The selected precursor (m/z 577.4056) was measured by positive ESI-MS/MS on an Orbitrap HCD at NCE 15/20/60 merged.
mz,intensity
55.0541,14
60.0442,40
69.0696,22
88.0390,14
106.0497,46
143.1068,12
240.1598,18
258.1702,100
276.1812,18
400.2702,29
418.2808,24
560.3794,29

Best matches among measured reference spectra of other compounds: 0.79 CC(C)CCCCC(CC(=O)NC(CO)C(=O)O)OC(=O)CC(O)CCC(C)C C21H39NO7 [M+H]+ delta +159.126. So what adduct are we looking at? [M+NH4]+. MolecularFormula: C29H53NO9. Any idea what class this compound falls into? Amino acids, peptides, and analogues. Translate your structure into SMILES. C(O)C(NC(=O)CC(CCCCC(C)C)OC(=O)CC(CCC(C)C)OC(=O)CC(O)CCC(C)C)C(=O)O.
